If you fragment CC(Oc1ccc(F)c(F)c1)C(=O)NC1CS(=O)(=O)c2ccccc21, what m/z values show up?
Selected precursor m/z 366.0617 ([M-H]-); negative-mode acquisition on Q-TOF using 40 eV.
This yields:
89.0037:35[C6HO-] 116.0512:33 117.0347:122[C8H5O-] 128.0322:146 129.0158:999[C6H3F2O-] 172.0777:21 180.0129:124[C8H6NO2S-] 230.0789:35[C14H10F2N-]
